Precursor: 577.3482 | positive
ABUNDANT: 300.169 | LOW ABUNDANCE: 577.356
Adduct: [2M+Na]+
Neutral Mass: 277.1790
Formula: C15H23N3O2
Precursor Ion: C30H46N6NaO4+
Instrument: Bruker timsTOF Pro 2
Collision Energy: 20 eV
Ccs: 242.9
